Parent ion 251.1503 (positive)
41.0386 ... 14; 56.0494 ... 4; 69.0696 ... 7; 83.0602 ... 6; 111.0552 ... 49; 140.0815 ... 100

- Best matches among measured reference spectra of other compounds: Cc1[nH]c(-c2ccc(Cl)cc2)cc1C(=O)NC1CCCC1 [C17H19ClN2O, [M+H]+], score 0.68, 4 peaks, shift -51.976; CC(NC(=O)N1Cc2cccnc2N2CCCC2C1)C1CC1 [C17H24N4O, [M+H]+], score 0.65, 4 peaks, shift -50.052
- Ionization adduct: [M+H]+
- Candidate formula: C12H18N4O2
- What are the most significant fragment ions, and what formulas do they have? 140.0815 C6H10N3O+, 111.0552 C5H7N2O+, 83.0602 C4H7N2+, 69.0696 C5H9+, 56.0494 C3H6N+, 41.0386 C3H5+
- Annotated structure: O=C(NCc1nc(C2CC2)no1)NC1CCCC1
- MS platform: Orbitrap ID-X, MSn scans merged into one pseudo-MS2
- Collision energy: stepped or merged NCE 15/20/40/60
